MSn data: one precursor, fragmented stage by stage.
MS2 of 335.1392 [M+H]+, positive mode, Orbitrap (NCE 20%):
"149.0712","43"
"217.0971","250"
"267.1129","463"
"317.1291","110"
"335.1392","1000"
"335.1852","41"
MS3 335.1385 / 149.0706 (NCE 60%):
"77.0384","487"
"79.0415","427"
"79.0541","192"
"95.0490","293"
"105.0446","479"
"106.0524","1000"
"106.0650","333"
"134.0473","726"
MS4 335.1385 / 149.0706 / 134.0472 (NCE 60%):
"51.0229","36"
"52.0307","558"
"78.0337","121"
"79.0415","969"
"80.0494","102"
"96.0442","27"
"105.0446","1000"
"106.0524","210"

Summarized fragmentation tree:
C20H19N2O3+, minus C12H10O2 gives C8H9N2O+, minus CH3 gives C7H6N2O+
What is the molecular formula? C20H18N2O3. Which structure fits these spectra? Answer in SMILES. Cc1ccc(NC(=O)c2ccco2)cc1NC(=O)Cc1ccccc1.
